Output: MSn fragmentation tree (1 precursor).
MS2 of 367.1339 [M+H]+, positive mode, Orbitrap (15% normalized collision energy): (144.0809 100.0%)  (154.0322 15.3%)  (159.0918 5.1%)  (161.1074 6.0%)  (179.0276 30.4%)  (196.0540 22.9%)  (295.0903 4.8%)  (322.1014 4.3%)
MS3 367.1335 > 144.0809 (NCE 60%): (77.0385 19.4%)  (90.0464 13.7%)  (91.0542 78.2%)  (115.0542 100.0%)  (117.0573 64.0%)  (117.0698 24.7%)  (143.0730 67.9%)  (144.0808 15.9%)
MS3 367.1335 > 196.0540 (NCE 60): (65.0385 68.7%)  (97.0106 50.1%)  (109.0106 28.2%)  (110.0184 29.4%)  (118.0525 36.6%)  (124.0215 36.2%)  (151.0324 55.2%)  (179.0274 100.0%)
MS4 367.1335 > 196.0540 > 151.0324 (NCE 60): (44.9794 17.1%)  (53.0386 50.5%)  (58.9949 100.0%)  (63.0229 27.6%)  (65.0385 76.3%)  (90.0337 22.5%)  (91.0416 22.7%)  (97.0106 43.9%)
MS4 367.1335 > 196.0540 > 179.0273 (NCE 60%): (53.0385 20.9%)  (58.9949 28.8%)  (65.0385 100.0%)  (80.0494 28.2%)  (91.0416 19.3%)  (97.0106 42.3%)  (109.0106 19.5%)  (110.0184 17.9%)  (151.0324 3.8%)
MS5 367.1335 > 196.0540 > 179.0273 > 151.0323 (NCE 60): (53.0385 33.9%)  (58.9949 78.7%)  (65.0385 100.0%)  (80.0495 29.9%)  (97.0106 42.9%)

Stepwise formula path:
C18H19N6OS+ -(C8H9N5OS)-> C10H10N+
Formula: C18H18N6OS
Smiles: Cc1sc(-n2cnnn2)c(C(=O)NCCc2c[nH]c3ccccc23)c1C
